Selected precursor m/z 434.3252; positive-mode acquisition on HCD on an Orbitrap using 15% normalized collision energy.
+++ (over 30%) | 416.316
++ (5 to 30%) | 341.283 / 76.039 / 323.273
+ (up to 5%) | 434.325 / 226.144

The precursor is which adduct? [M+H]+. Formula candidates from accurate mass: C27H44FNS (+0.2 ppm), C26H43NO4 (-3.0 ppm), C22H47N3OS2 (+4.3 ppm), C19H43N7O2S (-4.5 ppm); 10 CHNOPSFCl formulas within 5 ppm. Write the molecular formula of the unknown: C26H43NO4. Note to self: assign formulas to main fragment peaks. 416.316 C26H42NO3+, 341.283 C24H37O+, 323.273 C24H35+, 76.039 C2H6NO2+. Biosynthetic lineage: Terpenoids / Steroids. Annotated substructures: carboxylic acid; amide; alcohol; steroid-type tetracycle. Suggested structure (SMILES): CC(CCC(=O)NCC(=O)O)C1CCC2C3CCC4CC(O)CCC4(C)C3CCC12C. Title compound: Glycolithocholic acid.
